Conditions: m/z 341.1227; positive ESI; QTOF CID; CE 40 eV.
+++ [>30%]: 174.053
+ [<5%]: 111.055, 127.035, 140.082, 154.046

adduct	[M+H]+
formula	C15H15F3N4O2
fragments	174.053 C8H7F3N+, 154.046 C8H6F2N+, 111.055 C5H7N2O+
name	N-[(3-cyclopropyl-1,2,4-oxadiazol-5-yl)methyl]-2-{[3-(trifluoromethyl)phenyl]amino}acetamide
smiles	c1ccc(NCC(=O)NCc2nc(C3CC3)no2)cc1C(F)(F)F
